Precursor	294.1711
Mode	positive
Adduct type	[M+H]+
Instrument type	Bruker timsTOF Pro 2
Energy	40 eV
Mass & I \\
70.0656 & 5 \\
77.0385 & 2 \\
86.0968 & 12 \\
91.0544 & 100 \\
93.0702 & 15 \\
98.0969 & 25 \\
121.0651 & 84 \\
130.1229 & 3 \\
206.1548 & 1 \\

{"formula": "C16H23NO4", "smiles": "CCC(CC)(NC(=O)COc1ccccc1C)C(=O)OC"}
